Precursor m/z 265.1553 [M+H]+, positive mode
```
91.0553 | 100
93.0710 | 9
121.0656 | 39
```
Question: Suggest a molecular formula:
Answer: C14H20N2O3
Question: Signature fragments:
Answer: 91.0553 = benzyl/tropylium
Question: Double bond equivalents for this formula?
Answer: 6
Question: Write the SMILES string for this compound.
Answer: COc1ccccc1CN(C)C(=O)C1CNCCO1
Question: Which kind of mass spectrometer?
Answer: Bruker timsTOF Pro 2
Question: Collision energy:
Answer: 40 eV
